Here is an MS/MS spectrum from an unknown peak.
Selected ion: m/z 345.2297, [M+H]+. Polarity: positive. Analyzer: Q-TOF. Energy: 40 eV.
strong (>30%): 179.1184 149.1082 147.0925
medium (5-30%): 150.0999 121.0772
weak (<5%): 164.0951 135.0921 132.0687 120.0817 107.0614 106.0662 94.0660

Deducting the [M+H]+ adduct from the precursor gives 345.2297 - 1.0073 = 344.2224 Da.
Formula: C19H28N4O2, +3.5 ppm, RDBE 8 (one of 21 candidates at 10 ppm).
Assign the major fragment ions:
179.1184 C10H15N2O+, loss of C9H14N2O
149.1082 C9H13N2+, loss of C10H16N2O2
147.0925 C9H11N2+, loss of C10H18N2O2
121.0772 C7H9N2+, loss of C12H20N2O2
120.0817 C8H10N+, loss of C11H19N3O2
Pieces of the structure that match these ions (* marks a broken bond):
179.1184 *C1CCCc2cnn(CCOC)c21
149.1082 *CCn1ncc2c1C(*)CCC2
147.0925 *CCn1ncc2c1C(*)CCC2
121.0772 *C1CCCc2cnn(*)c21
What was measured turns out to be COCCn1ncc2c1C(NC(=O)c1cc(CC(C)C)c[nH]1)CCC2, i.e. C19H28N4O2.
Closely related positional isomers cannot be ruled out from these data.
